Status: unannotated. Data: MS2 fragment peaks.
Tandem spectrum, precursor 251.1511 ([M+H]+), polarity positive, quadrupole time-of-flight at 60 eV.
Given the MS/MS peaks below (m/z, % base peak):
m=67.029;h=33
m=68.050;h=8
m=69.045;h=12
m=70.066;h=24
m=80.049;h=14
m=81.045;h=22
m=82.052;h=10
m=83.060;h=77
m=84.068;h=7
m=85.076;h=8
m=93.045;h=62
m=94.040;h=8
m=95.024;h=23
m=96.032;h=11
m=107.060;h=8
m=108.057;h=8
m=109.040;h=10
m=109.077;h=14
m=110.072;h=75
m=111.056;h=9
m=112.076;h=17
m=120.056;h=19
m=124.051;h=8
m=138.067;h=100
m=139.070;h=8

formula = C12H18N4O2
smiles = C1CN(c2cncc(OCC)n2)CCN1C(C)=O
